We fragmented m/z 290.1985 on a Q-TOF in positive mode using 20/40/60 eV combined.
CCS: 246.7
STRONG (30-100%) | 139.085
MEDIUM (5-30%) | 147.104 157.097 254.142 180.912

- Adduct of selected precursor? [M+H]+
- What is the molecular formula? C15H23N5O
- Enter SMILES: CC(C)n1cc(C2CN(Cc3cc[nH]n3)CC2CO)cn1
